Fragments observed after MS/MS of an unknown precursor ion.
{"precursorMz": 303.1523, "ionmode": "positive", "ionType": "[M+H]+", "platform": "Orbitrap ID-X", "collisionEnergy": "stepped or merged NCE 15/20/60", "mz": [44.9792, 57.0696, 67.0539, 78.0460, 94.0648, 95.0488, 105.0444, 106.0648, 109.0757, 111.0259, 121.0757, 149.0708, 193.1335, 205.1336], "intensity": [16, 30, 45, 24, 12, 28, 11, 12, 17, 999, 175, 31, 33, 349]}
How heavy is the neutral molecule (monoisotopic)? 302.1453
Molecular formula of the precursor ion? C17H23N2OS+
For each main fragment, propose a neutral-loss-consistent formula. 205.1336 C12H17N2O+, 193.1335 C11H17N2O+, 149.0708 C8H9N2O+, 121.0757 C7H9N2+, 111.0259 C6H7S+, 67.0539 C5H7+
How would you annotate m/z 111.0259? C6H7S+
Which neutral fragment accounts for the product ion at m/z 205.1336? C5H6S
What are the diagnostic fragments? 57.0696 = butyl cation
Neutral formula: C17H22N2OS
Ring/double-bond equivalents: 8
Can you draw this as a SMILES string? Cc1ccc(CNc2cccc(NC(=O)CC(C)C)c2)s1
